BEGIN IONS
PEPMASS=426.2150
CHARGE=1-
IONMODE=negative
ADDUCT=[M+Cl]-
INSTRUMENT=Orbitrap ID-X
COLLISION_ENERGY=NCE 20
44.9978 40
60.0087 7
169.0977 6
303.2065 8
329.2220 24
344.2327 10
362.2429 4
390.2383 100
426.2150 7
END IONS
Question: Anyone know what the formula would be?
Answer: C21H33N3O4
Question: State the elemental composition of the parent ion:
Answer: C21H33ClN3O4-
Question: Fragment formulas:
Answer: 390.2383 C21H32N3O4-, 362.2429 C20H32N3O3-, 344.2327 C20H30N3O2-, 329.2220 C20H29N2O2-, 303.2065 C18H27N2O2-, 169.0977 C8H13N2O2-, 60.0087 CH2NO2-, 44.9978 CHO2-
Question: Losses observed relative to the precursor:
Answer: ClH (hydrogen chloride) to 390.2383
Question: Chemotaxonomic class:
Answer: Peptidomimetics / Hybrid peptides
Question: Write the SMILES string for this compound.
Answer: CNC(=O)C(NC(=O)C(CCCc1ccccc1)C(C)N(O)C=O)C(C)(C)C
